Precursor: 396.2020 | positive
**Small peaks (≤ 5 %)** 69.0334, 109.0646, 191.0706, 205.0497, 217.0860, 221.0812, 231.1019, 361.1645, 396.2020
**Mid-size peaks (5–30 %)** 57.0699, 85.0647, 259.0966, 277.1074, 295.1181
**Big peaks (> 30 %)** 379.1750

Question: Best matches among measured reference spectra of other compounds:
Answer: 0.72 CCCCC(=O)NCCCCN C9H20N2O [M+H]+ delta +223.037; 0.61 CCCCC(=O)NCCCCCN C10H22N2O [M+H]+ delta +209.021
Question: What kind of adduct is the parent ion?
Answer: [M+NH4]+
Question: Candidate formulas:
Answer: C17H26F3N2O2P (-0.6 ppm), C20H26O7 (+0.8 ppm), C13H29ClF2N4O2S (+3.7 ppm), C14H22N10OS (-4.5 ppm); 46 CHNOPSFCl formulas within 5 ppm
Question: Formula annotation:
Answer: C20H26O7
Question: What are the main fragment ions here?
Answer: 379.1750 C20H27O7+, 361.1645 C20H25O6+, 295.1181 C15H19O6+, 277.1074 C15H17O5+, 259.0966 C15H15O4+, 231.1019 C14H15O3+, 85.0647 C5H9O+, 57.0699 C4H9+
Question: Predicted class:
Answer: Lipids and lipid-like molecules > Prenol lipids > Terpene lactones
Question: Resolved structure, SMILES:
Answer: C(C)(CC)C(=O)OC1C2OC(=O)C(=C)C2CC(=O)C(C)C1(O)C(=O)C=CC
Question: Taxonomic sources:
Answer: Ratibida columnifera
Question: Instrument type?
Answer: Orbitrap ID-X
Question: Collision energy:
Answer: NCE 15
